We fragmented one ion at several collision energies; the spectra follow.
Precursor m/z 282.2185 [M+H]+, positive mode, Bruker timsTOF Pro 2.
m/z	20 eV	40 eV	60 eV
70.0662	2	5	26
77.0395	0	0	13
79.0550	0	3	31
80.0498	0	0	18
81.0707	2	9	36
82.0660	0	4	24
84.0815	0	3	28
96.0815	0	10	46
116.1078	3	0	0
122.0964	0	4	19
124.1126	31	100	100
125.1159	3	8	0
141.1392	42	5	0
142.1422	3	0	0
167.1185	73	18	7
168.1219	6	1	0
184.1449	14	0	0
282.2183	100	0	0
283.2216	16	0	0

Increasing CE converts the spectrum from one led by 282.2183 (C15H28N3O2+) to one led by 124.1126 (C8H14N+).
Fragments: 184.1449 C9H18N3O+; 167.1185 C9H15N2O+; 141.1392 C8H17N2+; 124.1126 C8H14N+; 122.0964 C8H12N+; 96.0815 C6H10N+; 84.0815 C5H10N+; 82.0660 C5H8N+
Formula: C15H27N3O2
Smiles: C1(NC(=O)NC(C)(CO)C2CC2)CCN(C2CC2)CC1
